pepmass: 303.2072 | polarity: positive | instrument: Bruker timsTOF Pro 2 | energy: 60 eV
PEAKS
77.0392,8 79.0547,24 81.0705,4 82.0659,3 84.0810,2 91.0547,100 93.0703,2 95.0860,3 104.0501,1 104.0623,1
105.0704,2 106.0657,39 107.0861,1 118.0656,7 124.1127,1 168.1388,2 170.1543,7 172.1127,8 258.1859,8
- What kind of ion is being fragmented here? [M+H]+
- Precursor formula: C18H27N2O2+
- Any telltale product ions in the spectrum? 91.0547 = benzyl/tropylium; 77.0392 = phenyl
- Formula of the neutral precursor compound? C18H26N2O2
- How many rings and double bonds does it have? 7
- Suggested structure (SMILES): NC(C(=O)N1CCC(C2CCOCC2)CC1)c1ccccc1
